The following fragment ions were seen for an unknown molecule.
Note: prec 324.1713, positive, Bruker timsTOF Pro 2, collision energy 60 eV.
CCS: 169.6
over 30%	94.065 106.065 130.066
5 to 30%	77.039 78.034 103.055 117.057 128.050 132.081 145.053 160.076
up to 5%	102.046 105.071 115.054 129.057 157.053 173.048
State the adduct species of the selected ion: [M+H]+
Give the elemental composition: C19H21N3O2
Structure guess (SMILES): COc1cccc2[nH]cc(CC(=O)N(C)CCc3ccccn3)c12
